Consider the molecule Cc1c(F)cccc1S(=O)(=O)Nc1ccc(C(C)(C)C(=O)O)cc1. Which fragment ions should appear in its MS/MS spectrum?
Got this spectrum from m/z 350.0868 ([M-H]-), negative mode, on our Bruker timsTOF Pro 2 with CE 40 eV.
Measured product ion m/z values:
(106.0667,9%)
(109.0462,11%) = C7H6F-
(123.0614,11%)
(141.9896,3%) = C6H3FOS-
(154.9985,8%) = C7H4FOS-
(173.0082,27%) = C7H6FO2S-
(200.0883,25%)
(240.1191,6%)
(264.0502,100%) = C13H11FNO2S-
(290.0652,5%) = C15H13FNO2S-
(291.0727,4%)
(304.0811,23%) = C16H15FNO2S-
(335.0639,6%) = C16H14FNO4S-
(350.0877,9%) = C17H17FNO4S-
